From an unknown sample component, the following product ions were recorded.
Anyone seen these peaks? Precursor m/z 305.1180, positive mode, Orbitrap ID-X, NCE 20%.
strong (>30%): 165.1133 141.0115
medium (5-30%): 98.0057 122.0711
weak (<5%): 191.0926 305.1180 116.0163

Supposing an [M+H]+ ion, M works out to 305.1180 - 1.0073 = 304.1107 Da.
Candidates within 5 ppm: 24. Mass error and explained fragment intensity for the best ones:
C13H16N6OS +0.3 ppm, 100%
C11H18FN4O3P +2.2 ppm, 94%
C10H17FN6O2S -3.5 ppm, 100%
Tied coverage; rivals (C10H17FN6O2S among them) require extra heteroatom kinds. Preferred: C13H16N6OS, +0.3 ppm, RDBE 9.
Product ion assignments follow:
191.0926 C9H11N4O+, loss of C4H6N2S
165.1133 C8H13N4+, loss of C5H4N2OS
141.0115 C5H5N2OS+, loss of C8H12N4
122.0711 C6H8N3+, loss of C7H9N3OS
98.0057 C4H4NS+, loss of C9H13N5O
Substructure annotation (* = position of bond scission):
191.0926 *C(=O)N1CCN(c2ncccn2)CC1
165.1133 *N1CCN(c2ncccn2)CC1
141.0115 *C(=O)NCc1nccs1
98.0057 *Cc1nccs1
Hence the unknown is O=C(NCc1nccs1)N1CCN(c2ncccn2)CC1, corresponding to C13H16N6OS.
